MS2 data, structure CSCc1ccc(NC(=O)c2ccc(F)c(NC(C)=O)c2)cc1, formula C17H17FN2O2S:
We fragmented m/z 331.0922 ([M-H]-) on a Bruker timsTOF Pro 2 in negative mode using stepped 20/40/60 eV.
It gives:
91.019 5
131.038 68
263.083 95
283.090 35
284.097 37
289.083 13
311.087 89
331.093 100
